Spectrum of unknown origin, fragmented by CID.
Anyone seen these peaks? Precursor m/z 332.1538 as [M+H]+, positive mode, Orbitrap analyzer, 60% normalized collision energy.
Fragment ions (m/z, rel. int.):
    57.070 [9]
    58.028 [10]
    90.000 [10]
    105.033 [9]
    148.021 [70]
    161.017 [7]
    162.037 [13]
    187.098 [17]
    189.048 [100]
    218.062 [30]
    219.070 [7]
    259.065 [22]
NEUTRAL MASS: 331.1467
PRECURSOR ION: C16H22N5OS+
FRAGMENTS: 259.065 C12H11N4OS+; 187.098 C10H11N4+; 90.000 C2H4NOS+
DIAGNOSTIC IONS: 57.070 = butyl cation
FORMULA: C16H21N5OS
RDBE: 9
SMILES: CC(C)(C)NC(=O)CSc1nnc2n1CCN2c1ccccc1
